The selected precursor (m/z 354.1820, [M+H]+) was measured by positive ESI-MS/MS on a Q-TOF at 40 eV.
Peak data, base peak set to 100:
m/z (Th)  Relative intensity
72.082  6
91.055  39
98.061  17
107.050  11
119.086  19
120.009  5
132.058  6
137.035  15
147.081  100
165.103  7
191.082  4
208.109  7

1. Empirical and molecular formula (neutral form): C20H23N3O3
2. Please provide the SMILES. O=C(NC1CCCOc2ccccc21)c1c[nH]c(C(=O)N2CCCC2)c1
